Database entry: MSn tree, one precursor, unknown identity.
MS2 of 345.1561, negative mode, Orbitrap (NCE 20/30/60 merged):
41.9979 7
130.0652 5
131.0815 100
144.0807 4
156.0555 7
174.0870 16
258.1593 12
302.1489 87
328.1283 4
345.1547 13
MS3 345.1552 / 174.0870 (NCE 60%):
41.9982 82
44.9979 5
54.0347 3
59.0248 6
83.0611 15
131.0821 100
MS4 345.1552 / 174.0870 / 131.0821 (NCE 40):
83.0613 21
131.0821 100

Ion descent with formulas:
C17H21N4O4-, minus C11H9NO gives C6H12N3O3-, minus CHNO gives C5H11N2O2-
Ionization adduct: [M-H]-
Anyone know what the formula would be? C17H22N4O4
Structure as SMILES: Cc1cccc2c1ccn2CC(=O)NC(CCCNC(N)=O)C(=O)O
